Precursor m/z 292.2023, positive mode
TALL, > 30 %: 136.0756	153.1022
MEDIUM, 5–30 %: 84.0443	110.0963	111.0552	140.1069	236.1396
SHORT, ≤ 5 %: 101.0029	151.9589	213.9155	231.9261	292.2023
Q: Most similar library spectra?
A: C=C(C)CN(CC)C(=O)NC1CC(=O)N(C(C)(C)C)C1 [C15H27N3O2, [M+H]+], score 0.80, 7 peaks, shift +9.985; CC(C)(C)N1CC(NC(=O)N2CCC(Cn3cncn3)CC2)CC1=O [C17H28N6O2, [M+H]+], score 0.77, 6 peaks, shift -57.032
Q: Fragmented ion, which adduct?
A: [M+H]+
Q: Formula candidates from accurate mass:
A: C9H25N9S (-1.2 ppm), C16H25N3O2 (+1.2 ppm), C14H30NO3P (-4.5 ppm); 5 CHNOPSFCl formulas within 5 ppm
Q: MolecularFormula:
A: C16H25N3O2
Q: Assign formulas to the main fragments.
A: 236.1396 C12H18N3O2+, 153.1022 C8H13N2O+, 140.1069 C8H14NO+, 136.0756 C8H10NO+, 84.0443 C4H6NO+
Q: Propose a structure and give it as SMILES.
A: CC(C)n1cccc1C(=O)NC1CC(=O)N(C(C)(C)C)C1
Q: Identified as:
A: N-(1-tert-butyl-5-oxopyrrolidin-3-yl)-1-(propan-2-yl)-1H-pyrrole-2-carboxamide
Q: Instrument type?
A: Orbitrap ID-X
Q: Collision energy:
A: NCE 20%
